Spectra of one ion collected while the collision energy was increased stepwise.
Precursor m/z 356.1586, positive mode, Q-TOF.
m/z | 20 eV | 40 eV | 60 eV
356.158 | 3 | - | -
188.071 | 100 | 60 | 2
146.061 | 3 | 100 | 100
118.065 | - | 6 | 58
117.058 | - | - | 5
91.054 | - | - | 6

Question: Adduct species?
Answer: [M+H]+
Question: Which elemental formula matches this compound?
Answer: C17H20F3N3O2
Question: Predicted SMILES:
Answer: CC(=O)N1CCc2cc(C(=O)N3CC(N)CCC3C(F)(F)F)ccc21
Question: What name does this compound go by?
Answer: 1-{5-[5-amino-2-(trifluoromethyl)piperidine-1-carbonyl]-2,3-dihydro-1H-indol-1-yl}ethan-1-one
